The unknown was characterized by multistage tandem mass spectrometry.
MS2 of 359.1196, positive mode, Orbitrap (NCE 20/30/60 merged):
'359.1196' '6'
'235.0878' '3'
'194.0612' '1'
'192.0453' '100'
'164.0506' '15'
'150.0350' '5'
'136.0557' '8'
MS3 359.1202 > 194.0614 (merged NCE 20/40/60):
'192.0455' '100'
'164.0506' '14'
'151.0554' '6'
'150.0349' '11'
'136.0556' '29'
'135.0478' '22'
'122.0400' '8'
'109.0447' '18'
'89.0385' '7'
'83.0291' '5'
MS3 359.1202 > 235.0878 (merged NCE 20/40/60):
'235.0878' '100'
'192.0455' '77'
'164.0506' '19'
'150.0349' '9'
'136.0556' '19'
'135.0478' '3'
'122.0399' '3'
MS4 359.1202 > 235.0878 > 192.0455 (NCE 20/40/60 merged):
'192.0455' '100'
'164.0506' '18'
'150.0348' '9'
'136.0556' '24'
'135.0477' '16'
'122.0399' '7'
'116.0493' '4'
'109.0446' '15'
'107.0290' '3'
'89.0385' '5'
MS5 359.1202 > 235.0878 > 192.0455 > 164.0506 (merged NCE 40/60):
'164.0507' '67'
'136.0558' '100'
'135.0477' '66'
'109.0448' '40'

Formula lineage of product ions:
C19H17F2N2O3+ -(C9H8FNO)-> C10H9FNO2+
C19H17F2N2O3+ -(C7H5FO)-> C12H12FN2O2+ -(C2H5N)-> C10H7FNO2+ -(CO)-> C9H7FNO+
Which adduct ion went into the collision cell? [M+H]+. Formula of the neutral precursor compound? C19H16F2N2O3. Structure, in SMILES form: O=C1CCc2cc(C(=O)N3CCOc4cccc(F)c4C3)c(F)cc2N1. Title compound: 7-fluoro-6-(6-fluoro-2,3,4,5-tetrahydro-1,4-benzoxazepine-4-carbonyl)-1,2,3,4-tetrahydroquinolin-2-one.
